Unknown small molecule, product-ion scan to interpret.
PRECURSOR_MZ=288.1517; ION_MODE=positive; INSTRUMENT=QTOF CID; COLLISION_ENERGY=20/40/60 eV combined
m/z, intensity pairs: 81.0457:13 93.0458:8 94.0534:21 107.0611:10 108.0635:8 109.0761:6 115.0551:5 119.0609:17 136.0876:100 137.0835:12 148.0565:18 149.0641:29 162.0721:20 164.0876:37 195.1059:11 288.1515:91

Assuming [M+H]+, what neutral mass results? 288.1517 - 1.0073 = 287.1444 Da.
17 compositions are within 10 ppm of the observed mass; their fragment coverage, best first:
C16H18FN3O +3.6 ppm, 91%
C13H19F2N3O2 -0.4 ppm, 77%
C9H15F2N9 +9.0 ppm, 77%
Preferred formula C16H18FN3O -- +3.6 ppm, RDBE 9, strongest fragment support.
Major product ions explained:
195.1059 C11H14FNO+, loss of C5H5N2
164.0876 C10H11FN+, loss of C6H8N2O
162.0721 C10H9FN+, loss of C6H10N2O
149.0641 C9H8FN+, loss of C7H11N2O
148.0565 C9H7FN+, loss of C7H12N2O
119.0609 C7H7N2+, loss of C9H12FNO
Fragmentation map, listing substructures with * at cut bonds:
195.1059 *N1CCOC(c2ccc(F)c(C)c2)C1
Formula C16H18FN3O - structure Cc1cc(C2CN(Cc3ncccn3)CCO2)ccc1F.
